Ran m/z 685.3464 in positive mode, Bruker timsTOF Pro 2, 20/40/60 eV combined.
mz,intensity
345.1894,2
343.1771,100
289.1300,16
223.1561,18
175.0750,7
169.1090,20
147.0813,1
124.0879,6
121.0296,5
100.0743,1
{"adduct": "[2M+H]+", "formula": "C18H22N4O3", "fragments": "343.1771 C18H23N4O3+; 289.1300 C14H17N4O3+; 169.1090 C7H13N4O+", "rdbe": "10", "groups": "amide, alcohol, benzene ring, pyrrolidine", "smiles": "C(n1ccnn1)C1(O)CCN(C(=O)c2ccccc2OCC2CC2)C1"}
